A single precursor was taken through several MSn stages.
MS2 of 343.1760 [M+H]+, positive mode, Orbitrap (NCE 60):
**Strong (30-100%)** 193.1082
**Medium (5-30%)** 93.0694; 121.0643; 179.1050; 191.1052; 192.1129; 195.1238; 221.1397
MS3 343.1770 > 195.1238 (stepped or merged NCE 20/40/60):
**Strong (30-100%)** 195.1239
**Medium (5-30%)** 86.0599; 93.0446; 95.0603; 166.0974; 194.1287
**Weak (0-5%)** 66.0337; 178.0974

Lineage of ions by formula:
C18H23N4O3+ -(C9H8O2)-> C9H15N4O+
formula	C18H22N4O3
smiles	CC(Oc1ccccc1)C(=O)NCc1nccc(N2CCOCC2)n1
